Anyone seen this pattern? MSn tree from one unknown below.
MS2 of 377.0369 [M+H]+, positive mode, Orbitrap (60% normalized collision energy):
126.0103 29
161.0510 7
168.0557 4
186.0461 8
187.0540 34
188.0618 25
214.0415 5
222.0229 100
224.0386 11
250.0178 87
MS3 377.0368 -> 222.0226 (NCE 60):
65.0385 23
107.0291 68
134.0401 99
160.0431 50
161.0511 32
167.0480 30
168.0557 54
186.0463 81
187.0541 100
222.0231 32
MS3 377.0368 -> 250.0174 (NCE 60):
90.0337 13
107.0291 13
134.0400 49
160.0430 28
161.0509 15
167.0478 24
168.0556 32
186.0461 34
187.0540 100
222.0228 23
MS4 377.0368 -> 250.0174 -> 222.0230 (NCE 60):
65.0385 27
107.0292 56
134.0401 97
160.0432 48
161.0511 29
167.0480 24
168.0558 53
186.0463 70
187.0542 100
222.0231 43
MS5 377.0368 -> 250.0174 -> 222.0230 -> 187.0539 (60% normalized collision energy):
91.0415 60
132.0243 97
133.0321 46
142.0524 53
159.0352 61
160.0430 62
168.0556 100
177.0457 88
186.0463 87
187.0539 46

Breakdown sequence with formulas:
C17H12Cl2FN4O+ -(C7H6ClNO)-> C10H6ClFN3+
C17H12Cl2FN4O+ -(C6H6ClN)-> C11H6ClFN3O+ -(CO)-> C10H6ClFN3+ -(Cl)-> C10H6FN3+
Formula	C17H11Cl2FN4O
Smiles	O=C(Nc1ccccc1Cl)c1ccc(Nc2nc(Cl)ncc2F)cc1
